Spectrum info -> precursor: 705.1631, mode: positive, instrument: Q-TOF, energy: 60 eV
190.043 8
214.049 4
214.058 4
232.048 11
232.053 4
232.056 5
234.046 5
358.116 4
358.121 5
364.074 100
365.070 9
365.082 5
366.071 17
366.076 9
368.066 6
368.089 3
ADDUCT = [2M+Na]+
FORMULA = C16H20ClNO3S
FRAGMENTS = 364.074 C16H20ClNNaO3S+
RDBE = 7
NAME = N-(5-chloro-2,3-dihydro-1H-inden-1-yl)-2-(cyclopentanesulfonyl)acetamide
SMILES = c1(Cl)ccc2c(c1)CCC2NC(=O)CS(=O)(=O)C1CCCC1
